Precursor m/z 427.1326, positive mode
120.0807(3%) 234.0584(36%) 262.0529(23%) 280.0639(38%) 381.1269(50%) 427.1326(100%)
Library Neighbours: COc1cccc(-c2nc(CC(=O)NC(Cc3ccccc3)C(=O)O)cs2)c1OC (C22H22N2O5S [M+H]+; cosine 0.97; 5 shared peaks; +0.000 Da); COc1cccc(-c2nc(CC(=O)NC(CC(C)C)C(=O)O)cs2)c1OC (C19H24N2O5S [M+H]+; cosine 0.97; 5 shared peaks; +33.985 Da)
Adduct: [M+H]+
Candidate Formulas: C13H21F6N4O3P (-0.5 ppm), C14H30Cl2F2N4S2 (-0.9 ppm), C22H22N2O5S (+0.9 ppm), C19H21ClF2N4O3 (-4.0 ppm); 121 CHNOPSFCl formulas within 5 ppm
Formula: C22H22N2O5S
Fragments: 381.1269 C21H21N2O3S+; 262.0529 C13H12NO3S+; 234.0584 C12H12NO2S+
Groups: carboxylic acid, amide, methoxy, benzene ring, thiazole
Smiles: O=C(Cc1csc(-c2ccc(OC)c(OC)c2)n1)NC(Cc1ccccc1)C(=O)O
Instrument: Orbitrap ID-X
Collision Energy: NCE 20
